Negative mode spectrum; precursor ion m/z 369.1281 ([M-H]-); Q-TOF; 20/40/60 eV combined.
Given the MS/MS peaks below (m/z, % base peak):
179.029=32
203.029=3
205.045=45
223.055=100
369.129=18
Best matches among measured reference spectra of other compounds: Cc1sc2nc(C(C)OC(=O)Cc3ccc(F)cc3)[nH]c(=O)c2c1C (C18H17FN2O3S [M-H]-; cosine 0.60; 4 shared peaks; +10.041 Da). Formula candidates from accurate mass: C20H22N2O3S (+0.7 ppm), C10H20F2N8O3S (+1.8 ppm), C17H20F2N2O5 (+3.6 ppm), C12H21ClF2N6O3 (+6.0 ppm), C16H26Cl2F2N2O (-9.9 ppm); 102 CHNOPSFCl formulas within 10 ppm. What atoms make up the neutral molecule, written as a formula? C20H22N2O3S. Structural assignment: CCC(C(=O)OC(C)c1nc2sc(C)c(C)c2c(=O)[nH]1)c1ccccc1.
